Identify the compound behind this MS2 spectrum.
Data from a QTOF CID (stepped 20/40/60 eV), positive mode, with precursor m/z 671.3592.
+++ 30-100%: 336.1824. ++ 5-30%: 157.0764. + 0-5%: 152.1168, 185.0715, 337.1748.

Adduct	[2M+H]+
Formula	C19H21N5O
Smiles	O=C(Cc1ccc(-n2cccn2)cc1)Nc1cc(C2CCCC2)[nH]n1
Name	N-(5-cyclopentyl-1H-pyrazol-3-yl)-2-[4-(1H-pyrazol-1-yl)phenyl]acetamide
